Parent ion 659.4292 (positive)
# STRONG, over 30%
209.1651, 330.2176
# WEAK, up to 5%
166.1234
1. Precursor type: [2M+H]+
2. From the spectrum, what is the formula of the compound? C19H27N3O2
3. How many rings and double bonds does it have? 8
4. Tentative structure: c1(NC(=O)C(C)NC2CCCC3CN(C(C)=O)CC32)ccccc1
5. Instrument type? Bruker timsTOF Pro 2
6. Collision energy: 40 eV
7. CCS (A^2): 248.8
